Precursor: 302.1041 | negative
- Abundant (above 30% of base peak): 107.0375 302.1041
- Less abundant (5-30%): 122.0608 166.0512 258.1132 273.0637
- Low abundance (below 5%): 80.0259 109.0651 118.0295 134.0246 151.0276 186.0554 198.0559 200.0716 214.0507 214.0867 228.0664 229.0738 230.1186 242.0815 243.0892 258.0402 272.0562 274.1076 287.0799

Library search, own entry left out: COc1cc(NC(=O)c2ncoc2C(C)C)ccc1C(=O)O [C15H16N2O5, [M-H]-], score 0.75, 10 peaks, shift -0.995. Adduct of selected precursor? [M-H]-. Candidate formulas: C16H17NO5 (+2.3 ppm), C8H21N3O7S (+4.5 ppm), C10H18N5O4P (+5.7 ppm), C17H18FNOS (+6.8 ppm); 36 CHNOPSFCl formulas within 10 ppm. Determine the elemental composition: C16H17NO5. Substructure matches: carboxylic acid; amide; methoxy; benzene ring; furan. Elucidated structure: CCCc1occc1C(=O)Nc1ccc(C(=O)O)c(OC)c1. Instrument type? Bruker timsTOF Pro 2. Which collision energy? 20/40/60 eV combined. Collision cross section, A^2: 194.9.
